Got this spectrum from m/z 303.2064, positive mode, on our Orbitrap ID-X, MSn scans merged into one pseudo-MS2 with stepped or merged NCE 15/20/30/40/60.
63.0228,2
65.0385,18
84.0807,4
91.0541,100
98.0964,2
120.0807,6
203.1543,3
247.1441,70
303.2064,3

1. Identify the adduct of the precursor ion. [M+H]+
2. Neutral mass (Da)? 302.1994
3. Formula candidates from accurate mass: C8H24F2N8O2 (+0.3 ppm), C18H26N2O2 (-1.0 ppm), C13H27ClN6 (+1.8 ppm), C11H23FN8O (+4.1 ppm), C15H27FN2O3 (-4.8 ppm); 7 CHNOPSFCl formulas within 5 ppm
4. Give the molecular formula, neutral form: C18H26N2O2
5. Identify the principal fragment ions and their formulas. 247.1441 C14H19N2O2+; 120.0807 C8H10N+; 91.0541 C7H7+; 84.0807 C5H10N+; 65.0385 C5H5+
6. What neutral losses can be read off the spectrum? C4H8 (butene) to 247.1441
7. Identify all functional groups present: tertiary amine; carbamate; benzene ring; pyrrolidine
8. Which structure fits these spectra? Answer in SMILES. c1cccc(CN2CC3(CCCN3C(=O)OC(C)(C)C)C2)c1
